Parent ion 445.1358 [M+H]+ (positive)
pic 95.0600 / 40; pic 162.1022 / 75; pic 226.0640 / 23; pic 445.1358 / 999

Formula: C21H24N4O3S2. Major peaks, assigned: 162.1022 C9H12N3+; 95.0600 C5H7N2+. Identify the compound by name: 1-{[5-(2-CYCLOPENTYL-1,3-OXAZOL-5-YL)THIOPHEN-2-YL]SULFONYL}-4-(PYRIDIN-2-YL)PIPERAZINE. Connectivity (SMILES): O=S(=O)(c1ccc(-c2cnc(C3CCCC3)o2)s1)N1CCN(c2ccccn2)CC1. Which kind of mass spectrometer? Orbitrap ID-X. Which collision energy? 20% (normalized).
